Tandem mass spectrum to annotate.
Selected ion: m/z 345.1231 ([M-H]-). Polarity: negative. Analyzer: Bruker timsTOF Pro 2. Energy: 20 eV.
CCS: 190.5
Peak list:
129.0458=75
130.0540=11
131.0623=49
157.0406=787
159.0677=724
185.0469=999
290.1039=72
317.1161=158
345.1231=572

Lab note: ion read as [M-H]-, so M = 345.1231 + 1.0073 = 346.1304 Da.
Q: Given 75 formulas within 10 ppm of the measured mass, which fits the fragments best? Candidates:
C16H18F4N2O2 -0.2 ppm, 98%
C15H19N6O2P -1.0 ppm, 100%
C17H14N8O +3.8 ppm, 100%
Equal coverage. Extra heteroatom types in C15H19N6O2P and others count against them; C17H14N8O stands (+3.8 ppm, RDBE 15).
Main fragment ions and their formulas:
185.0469 C9H5N4O-, loss of C8H8N4
159.0677 C8H7N4-, loss of C9H6N4O
129.0458 C8H5N2-, loss of C9H8N6O
The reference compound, n1ccc(-c2cc(NC(=O)Cc3ccc(-n4cnnn4)cc3)[nH]n2)cc1, has the formula C17H14N8O.
